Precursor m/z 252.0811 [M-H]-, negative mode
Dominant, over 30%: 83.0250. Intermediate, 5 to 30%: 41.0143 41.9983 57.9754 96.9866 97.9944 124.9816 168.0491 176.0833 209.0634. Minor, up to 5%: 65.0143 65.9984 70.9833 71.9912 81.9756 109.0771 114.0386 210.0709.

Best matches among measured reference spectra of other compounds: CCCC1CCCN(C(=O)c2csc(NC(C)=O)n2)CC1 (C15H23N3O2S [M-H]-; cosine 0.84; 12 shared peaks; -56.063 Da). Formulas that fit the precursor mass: C11H15N3O2S (-0.5 ppm), C11H12F5N (-2.4 ppm), C6H16ClN7S (+2.9 ppm), C8H13F2N3O4 (+3.8 ppm); 9 CHNOPSFCl formulas within 5 ppm. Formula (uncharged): C11H15N3O2S. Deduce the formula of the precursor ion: C11H14N3O2S-. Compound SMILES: N1(C(=O)c2csc(NC(C)=O)n2)CCCCC1. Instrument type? Orbitrap ID-X. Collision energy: NCE 60.
